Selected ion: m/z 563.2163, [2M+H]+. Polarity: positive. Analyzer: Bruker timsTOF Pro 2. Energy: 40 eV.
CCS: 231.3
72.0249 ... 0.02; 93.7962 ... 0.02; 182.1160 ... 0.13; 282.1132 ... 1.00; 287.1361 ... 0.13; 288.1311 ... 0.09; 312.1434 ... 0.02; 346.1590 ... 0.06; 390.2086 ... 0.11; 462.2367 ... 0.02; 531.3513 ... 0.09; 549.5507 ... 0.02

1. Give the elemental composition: C17H15NO3
2. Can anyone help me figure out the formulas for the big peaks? 282.1132 C17H16NO3+
3. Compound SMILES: O=C(O)c1ccc2c(c1)CN(C(=O)c1ccccc1)CC2
